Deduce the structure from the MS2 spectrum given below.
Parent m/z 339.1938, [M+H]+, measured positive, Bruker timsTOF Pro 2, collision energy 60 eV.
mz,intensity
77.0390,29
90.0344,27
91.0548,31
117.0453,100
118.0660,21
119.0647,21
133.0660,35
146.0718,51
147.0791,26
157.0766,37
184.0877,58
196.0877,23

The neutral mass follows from [M+H]+ as 339.1938 - 1.0073 = 338.1865 Da.
10 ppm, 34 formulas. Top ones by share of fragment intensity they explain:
C15H23FN6O2 -0.4 ppm, 78%
C16H27N4O2P -1.9 ppm, 78%
C18H22N6O +3.0 ppm, 95%
C15H26N6OS -7.0 ppm, 82%
Fragment-based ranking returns C18H22N6O; error = +3.0 ppm, RDBE = 11.
Subformula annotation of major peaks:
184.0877 C11H10N3+, loss of C7H13N3O
157.0766 C10H9N2+, loss of C8H14N4O
146.0718 C8H8N3+, loss of C10H15N3O
117.0453 C7H5N2+, loss of C11H18N4O
91.0548 C7H7+, loss of C11H16N6O
90.0344 C6H4N+, loss of C12H19N5O
77.0390 C6H5+, loss of C12H18N6O
Hence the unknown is C(OC)c1n[nH]c(C2CN(c3nc(C#N)ccc3C)CC2C2CC2)n1, corresponding to C18H22N6O.
